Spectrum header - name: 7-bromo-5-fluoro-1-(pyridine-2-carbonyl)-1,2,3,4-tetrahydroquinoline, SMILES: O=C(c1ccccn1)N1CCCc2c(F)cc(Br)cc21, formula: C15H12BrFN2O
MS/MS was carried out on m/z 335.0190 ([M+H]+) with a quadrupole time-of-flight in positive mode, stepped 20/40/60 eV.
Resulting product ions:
major [> 30 %]: [78.034 / 106.030]
moderate [5–30 %]: [255.094 / 256.100 / 335.020]
CCS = 164.3
